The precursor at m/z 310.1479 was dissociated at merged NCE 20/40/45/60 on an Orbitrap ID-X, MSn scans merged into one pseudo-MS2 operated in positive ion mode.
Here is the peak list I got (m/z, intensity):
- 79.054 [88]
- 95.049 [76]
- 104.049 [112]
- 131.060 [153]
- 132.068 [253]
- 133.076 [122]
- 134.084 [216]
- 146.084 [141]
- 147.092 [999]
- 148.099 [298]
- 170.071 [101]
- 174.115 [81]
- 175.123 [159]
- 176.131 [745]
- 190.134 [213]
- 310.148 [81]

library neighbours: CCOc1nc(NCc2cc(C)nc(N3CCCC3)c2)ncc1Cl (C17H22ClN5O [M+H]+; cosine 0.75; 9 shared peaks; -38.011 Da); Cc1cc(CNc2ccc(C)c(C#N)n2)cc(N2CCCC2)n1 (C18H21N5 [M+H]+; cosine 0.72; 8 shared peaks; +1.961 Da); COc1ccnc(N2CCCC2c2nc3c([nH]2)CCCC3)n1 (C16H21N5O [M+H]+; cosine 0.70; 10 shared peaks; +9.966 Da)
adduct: [M+H]+
formula: C14H17F2N5O
fragments: 190.134 C11H16N3+; 175.123 C11H15N2+; 147.092 C9H11N2+; 133.076 C8H9N2+; 131.060 C8H7N2+
smiles: Cc1cc(CNc2nnc(C(F)F)o2)cc(N2CCCC2)n1
